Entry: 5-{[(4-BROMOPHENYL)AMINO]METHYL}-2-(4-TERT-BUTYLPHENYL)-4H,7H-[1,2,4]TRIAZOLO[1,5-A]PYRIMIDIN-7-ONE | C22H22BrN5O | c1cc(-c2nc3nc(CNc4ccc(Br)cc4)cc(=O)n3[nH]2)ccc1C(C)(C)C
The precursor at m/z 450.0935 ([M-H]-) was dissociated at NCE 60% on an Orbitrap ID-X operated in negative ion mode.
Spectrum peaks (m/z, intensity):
mz,intensity
239.128,100
280.131,40
251.092,18
267.123,14
225.113,12
434.060,9
78.918,8
215.129,8
223.097,6
252.100,6
253.144,5
224.105,5
241.107,4
238.121,4
264.100,3
65.014,3
193.960,2
265.108,2
169.960,2
